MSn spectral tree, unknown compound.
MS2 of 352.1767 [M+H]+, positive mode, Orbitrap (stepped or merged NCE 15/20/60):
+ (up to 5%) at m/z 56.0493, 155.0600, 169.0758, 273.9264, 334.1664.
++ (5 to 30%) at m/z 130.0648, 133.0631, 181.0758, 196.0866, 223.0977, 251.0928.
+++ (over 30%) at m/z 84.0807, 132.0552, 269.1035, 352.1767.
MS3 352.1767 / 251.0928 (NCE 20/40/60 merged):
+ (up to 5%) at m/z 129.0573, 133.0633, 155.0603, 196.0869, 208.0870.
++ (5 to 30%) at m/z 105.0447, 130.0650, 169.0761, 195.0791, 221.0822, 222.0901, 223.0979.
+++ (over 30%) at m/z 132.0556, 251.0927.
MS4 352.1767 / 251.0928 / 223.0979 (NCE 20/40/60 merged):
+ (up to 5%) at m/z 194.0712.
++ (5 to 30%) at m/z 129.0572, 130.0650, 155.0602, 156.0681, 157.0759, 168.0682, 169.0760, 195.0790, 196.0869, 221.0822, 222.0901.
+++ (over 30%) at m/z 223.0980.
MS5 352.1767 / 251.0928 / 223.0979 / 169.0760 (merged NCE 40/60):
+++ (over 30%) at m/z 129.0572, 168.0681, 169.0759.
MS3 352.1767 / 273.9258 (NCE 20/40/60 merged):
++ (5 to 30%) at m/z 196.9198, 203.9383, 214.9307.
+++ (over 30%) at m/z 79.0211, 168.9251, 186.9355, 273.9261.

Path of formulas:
C19H22N5O2+, minus C5H11NO gives C14H11N4O+, minus CO gives C13H11N4+, minus C2H2N2 gives C11H9N2+
{"formula": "C19H21N5O2", "smiles": "O=C(c1cccc(NCc2cnc3ccnn3c2)c1)N1CCCC(O)C1", "name": "1-{3-[({pyrazolo[1,5-a]pyrimidin-6-yl}methyl)amino]benzoyl}piperidin-3-ol"}
